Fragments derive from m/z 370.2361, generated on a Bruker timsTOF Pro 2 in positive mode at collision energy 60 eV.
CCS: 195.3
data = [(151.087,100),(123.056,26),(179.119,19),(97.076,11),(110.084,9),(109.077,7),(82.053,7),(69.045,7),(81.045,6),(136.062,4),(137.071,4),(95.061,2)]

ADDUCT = [M+H]+
NEUTRAL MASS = 369.2277
FORMULA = C19H27N7O
RDBE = 10
GROUPS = aniline nitrogen, imidazole, pyrazole, pyrimidine
SMILES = CCn1ccnc1C1OCCCC1Nc1ncnc2c1cnn2C(C)(C)C
